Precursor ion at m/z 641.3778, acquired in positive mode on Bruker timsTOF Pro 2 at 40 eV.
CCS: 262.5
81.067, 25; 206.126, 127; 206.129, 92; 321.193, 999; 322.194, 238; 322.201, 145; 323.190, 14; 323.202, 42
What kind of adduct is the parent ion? [2M+H]+. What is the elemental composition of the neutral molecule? C16H24N4O3. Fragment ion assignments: 321.193 C16H25N4O3+, 206.129 C11H16N3O+. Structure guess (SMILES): n1(C)cc(NC(=O)NC2CC(C(=O)O)C2)c(C2CCCCC2)n1.
